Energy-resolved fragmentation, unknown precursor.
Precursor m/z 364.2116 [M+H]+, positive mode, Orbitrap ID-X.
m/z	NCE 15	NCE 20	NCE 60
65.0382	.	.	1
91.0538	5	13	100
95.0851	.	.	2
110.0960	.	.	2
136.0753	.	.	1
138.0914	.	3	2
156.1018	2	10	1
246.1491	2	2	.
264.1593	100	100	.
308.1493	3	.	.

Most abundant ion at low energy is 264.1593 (C15H22NO3+); at high energy it is 91.0538 (C7H7+).
formula	C20H29NO5
smiles	CC(C(=O)OCc1ccccc1)C(O)C1CCCN1C(=O)OC(C)(C)C
